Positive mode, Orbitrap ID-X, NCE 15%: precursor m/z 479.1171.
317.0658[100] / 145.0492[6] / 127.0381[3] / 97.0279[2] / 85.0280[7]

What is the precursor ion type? [M+H]+. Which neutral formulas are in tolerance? C16H15FN10O7 (-2.3 ppm), C22H22O12 (-2.7 ppm), C12H25ClFN8O5PS (+4.1 ppm); 218 CHNOPSFCl formulas within 5 ppm. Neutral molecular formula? C22H22O12. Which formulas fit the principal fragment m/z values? 317.0658 C16H13O7+, 145.0492 C6H9O4+, 127.0381 C6H7O3+, 85.0280 C4H5O2+. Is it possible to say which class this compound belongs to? Flavonoid glycosides. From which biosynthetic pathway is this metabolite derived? Shikimates and Phenylpropanoids; Flavonoids. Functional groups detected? phenol; alcohol; methoxy; glycoside; benzene ring. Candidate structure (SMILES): COc1cc(-c2oc3cc(O)cc(O)c3c(=O)c2OC2OC(CO)C(O)C(O)C2O)ccc1O. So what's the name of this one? isorhamnetin-3-O-glucoside.
